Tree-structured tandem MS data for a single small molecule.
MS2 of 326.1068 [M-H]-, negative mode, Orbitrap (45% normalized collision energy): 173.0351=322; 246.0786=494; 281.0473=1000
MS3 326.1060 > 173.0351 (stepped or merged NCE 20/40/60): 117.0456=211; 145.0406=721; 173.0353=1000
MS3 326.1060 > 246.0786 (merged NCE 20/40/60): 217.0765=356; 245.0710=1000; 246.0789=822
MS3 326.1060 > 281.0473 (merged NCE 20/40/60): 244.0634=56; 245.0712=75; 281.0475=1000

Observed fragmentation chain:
C18H17ClN3O- -(C2H7N)-> C16H10ClN2O-
Empirical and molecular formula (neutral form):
C18H18ClN3O
Which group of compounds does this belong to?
Quinolines and derivatives / Aminoquinolines and derivatives
Any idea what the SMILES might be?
CCNCc1cc(Nc2ccnc3cc(Cl)ccc23)ccc1O
Record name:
desethylamodiaquine
